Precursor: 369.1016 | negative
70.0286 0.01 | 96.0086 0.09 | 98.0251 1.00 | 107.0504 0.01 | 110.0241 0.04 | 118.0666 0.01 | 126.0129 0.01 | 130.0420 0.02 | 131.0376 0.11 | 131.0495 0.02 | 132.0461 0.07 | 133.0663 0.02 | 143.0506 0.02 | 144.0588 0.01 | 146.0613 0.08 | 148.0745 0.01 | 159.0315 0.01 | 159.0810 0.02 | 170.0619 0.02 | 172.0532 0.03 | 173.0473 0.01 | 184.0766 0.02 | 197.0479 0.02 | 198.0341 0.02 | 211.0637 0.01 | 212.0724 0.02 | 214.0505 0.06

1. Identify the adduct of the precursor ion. [M-H]-
2. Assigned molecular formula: C20H19ClN2O3
3. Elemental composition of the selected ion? C20H18ClN2O3-
4. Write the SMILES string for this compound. O=C(C1CC(=O)N(c2ccccc2Cl)C1)N1CCc2c(O)cccc2C1
5. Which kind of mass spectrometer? Bruker timsTOF Pro 2
6. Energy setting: 60 eV
7. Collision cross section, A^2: 189.6
